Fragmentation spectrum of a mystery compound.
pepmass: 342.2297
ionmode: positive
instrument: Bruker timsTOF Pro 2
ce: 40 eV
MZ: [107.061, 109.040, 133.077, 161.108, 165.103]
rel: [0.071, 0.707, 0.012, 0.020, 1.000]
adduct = [M+H]+
formula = C19H27N5O
groups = amide, pyridine, piperidine, pyrazole
name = 1-butyl-3-methyl-N-[1-(pyridin-2-yl)piperidin-4-yl]-1H-pyrazole-4-carboxamide
smiles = CCCCn1cc(C(=O)NC2CCN(c3ccccn3)CC2)c(C)n1
